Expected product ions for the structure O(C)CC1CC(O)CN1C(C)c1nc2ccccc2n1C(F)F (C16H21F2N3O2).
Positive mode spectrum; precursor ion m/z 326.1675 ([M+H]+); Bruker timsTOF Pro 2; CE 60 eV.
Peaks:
158.118 [100] (C8H16NO2+)
145.077 [10]
140.108 [7] (C8H14NO+)
126.092 [26] (C7H12NO+)
108.082 [56]
106.065 [6] (C7H8N+)
98.097 [34] (C6H12N+)
97.065 [8] (C6H9O+)
91.055 [6]
86.061 [6] (C4H8NO+)
83.049 [9] (C5H7O+)
82.065 [26] (C5H8N+)
80.050 [15] (C5H6N+)
79.054 [6] (C6H7+)
71.049 [30] (C4H7O+)
70.066 [8] (C4H8N+)
